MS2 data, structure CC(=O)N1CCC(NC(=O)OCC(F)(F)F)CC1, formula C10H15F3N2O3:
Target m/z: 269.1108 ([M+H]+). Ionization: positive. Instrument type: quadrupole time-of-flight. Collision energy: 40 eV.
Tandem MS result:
# intense, >30%
84.081 [C5H10N+]
# moderate, 5-30%
126.092 [C7H12NO+]; 127.087 [C6H11N2O+]
# faint, <5%
82.065 [C5H8N+]; 227.101 [C8H14F3N2O2+]
